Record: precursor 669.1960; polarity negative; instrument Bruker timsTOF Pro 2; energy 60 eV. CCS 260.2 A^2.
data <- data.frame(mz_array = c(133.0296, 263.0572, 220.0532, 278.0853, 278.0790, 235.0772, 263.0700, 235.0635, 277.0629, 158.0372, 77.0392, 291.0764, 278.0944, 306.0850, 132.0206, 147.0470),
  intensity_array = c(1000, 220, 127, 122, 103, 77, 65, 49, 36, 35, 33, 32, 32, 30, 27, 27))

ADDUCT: [2M-H]-
FORMULA: C17H13N5O3
SMILES: COc1cccc2cc(C(=O)Nc3cccc(-c4nnn[nH]4)c3)oc12
